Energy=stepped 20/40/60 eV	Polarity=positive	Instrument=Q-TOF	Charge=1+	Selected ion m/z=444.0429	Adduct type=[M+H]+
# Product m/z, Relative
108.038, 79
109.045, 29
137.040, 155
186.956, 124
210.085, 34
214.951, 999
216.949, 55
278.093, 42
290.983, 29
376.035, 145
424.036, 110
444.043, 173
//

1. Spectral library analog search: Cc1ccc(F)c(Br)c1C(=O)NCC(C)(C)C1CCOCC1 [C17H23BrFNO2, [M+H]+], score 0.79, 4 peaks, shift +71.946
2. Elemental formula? C19H17BrF3NO3
3. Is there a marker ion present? 109.045 = fluorobenzyl
4. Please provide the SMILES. FC(F)Oc1cccc(C2CN(C(=O)c3c(F)ccc(C)c3Br)CCO2)c1
